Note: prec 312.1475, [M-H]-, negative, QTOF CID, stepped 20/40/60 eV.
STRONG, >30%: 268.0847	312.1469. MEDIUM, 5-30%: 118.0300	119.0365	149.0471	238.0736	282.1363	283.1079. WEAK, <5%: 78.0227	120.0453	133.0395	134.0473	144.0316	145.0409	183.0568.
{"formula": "C16H19N5O2", "smiles": "CCC(Nc1ccc2nnc(CO)n2n1)c1ccc(OC)cc1", "name": "(6-{[1-(4-methoxyphenyl)propyl]amino}-[1,2,4]triazolo[4,3-b]pyridazin-3-yl)methanol"}
